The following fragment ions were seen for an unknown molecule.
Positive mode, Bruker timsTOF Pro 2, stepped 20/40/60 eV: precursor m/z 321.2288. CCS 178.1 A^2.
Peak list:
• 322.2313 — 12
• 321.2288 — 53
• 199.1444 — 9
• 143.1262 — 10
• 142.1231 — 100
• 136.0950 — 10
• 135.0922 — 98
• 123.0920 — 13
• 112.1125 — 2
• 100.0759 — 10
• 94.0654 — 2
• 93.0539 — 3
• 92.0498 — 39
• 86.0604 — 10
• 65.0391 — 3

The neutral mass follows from [M+H]+ as 321.2288 - 1.0073 = 320.2215 Da.
Formula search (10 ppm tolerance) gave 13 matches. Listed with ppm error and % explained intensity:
C17H28N4O2 +0.9 ppm, 90%
C10H25FN10O +5.7 ppm, 47%
C13H24N10 +9.3 ppm, 49%
C13H24N10 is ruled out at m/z 199.1444, a fragment that C17H28N4O2 explains as C10H19N2O2+.
Result: C17H28N4O2 explains the most MS/MS signal at +0.9 ppm, RDBE 6.
Interpretation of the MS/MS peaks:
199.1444 C10H19N2O2+, loss of C7H10N2
142.1231 C8H16NO+, loss of C9H13N3O
135.0922 C8H11N2+, loss of C9H18N2O2
123.0920 C7H11N2+, loss of C10H18N2O2
100.0759 C5H10NO+, loss of C12H19N3O; methylene-morpholinium
92.0498 C6H6N+, loss of C11H23N3O2
86.0604 C4H8NO+, loss of C13H21N3O
Spectrum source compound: CCCCN1CCOCC1C(=O)NCc1cccnc1N(C)C, C17H28N4O2.
